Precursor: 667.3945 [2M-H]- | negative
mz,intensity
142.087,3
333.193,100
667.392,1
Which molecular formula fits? C17H26N4O3
Q: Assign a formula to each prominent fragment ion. 333.193 C17H25N4O3-
Putative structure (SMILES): CC1CC(C(=O)O)CN(C(=O)NCc2c(C3CCC3)cnn2C)C1
MS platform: Bruker timsTOF Pro 2
CE: 20 eV
CCS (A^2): 255.4
